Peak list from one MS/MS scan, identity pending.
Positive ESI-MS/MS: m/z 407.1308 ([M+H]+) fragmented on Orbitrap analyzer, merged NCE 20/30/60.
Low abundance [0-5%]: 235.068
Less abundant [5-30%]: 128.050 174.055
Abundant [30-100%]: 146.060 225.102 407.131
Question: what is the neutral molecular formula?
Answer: C22H16F2N4O2
Question: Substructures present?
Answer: amide, benzene ring, pyridine, pyrrolidine, aryl fluoride
Question: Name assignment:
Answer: 1-{2-[3-(2,4-DIFLUOROPHENYL)-1,2,4-OXADIAZOL-5-YL]PYRROLIDINE-1-CARBONYL}ISOQUINOLINE
Question: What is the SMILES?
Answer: O=C(c1nccc2ccccc12)N1CCCC1c1nc(-c2ccc(F)cc2F)no1
